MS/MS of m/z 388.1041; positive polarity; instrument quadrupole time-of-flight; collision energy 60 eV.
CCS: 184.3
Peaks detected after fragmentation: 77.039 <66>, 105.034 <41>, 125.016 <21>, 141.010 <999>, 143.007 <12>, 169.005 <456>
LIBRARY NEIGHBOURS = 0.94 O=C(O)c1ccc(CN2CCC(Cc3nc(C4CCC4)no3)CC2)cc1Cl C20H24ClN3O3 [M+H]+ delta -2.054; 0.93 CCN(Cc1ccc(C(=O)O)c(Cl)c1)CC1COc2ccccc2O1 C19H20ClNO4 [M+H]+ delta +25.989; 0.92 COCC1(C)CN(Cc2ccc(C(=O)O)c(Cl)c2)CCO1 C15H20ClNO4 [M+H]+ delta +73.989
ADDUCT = [M+H]+
FORMULA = C17H17ClF3N3O2
FRAGMENTS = 169.005 C8H6ClO2+, 141.010 C7H6ClO+, 105.034 C7H5O+, 77.039 C6H5+
SMILES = O=C(O)c1ccc(CN2CCC(n3ccc(C(F)(F)F)n3)CC2)cc1Cl
